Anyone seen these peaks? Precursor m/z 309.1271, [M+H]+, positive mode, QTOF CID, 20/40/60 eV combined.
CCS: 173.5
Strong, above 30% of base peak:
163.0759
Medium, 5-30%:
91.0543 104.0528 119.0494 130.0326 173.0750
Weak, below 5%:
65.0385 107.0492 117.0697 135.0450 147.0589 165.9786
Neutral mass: 308.1195. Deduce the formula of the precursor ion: C15H21N2O3S+. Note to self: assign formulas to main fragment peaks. 163.0759 C10H11O2+; 130.0326 C5H8NOS+; 119.0494 C8H7O+; 104.0528 C4H10NS+; 91.0543 C7H7+. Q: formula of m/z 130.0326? C5H8NOS+. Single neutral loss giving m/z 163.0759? C5H10N2OS. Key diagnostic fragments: 91.0543 = benzyl/tropylium. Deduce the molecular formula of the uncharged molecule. C15H20N2O3S. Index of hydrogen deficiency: 7. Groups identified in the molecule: urea, thioether, benzene ring. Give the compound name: N-[1-(2,3-dihydro-1,4-benzodioxin-6-yl)ethyl]thiomorpholine-4-carboxamide. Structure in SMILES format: CC(NC(=O)N1CCSCC1)c1ccc2c(c1)OCCO2.
